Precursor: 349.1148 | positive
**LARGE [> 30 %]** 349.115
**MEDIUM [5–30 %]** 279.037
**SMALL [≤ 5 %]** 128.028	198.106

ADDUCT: [M+H]+
NEUTRAL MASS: 348.1079
FORMULA: C16H20N4OS2
SMILES: CC(C)CCSc1nnc(Cn2c(=O)sc3ccccc32)n1C
INSTRUMENT: Orbitrap ID-X
COLLISION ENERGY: NCE 20
